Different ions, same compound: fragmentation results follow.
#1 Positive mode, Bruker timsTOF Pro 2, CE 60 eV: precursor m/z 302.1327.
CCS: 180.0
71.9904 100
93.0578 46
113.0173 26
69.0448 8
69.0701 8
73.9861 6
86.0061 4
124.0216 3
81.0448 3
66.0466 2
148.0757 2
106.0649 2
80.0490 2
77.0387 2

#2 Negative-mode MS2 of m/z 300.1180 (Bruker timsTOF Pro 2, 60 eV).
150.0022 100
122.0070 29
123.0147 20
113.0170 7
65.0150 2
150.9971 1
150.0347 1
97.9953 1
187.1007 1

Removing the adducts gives 301.1254 from 302.1327 as [M+H]+; 301.1253 from 300.1180 as [M-H]-.
- Formula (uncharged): C16H19N3OS
- Fragment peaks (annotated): from the [M+H]+ precursor, 124.0216 C6H6NS+; 113.0173 C4H5N2S+; 93.0578 C6H7N+; 69.0701 C5H9+; 69.0448 C3H5N2+
- Structure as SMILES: Cn1ccnc1Sc1ccc(NC(=O)C2CCCC2)cc1
